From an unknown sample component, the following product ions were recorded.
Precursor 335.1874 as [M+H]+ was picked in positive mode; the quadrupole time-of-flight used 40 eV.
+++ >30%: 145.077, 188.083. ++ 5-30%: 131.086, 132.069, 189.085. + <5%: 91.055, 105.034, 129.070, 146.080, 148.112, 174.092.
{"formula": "C20H22N4O", "groups": "urea; benzene ring; pyridine; pyrrolidine; imidazole", "smiles": "O=C(NCCc1cn2ccccc2n1)N1CCCC1c1ccccc1"}
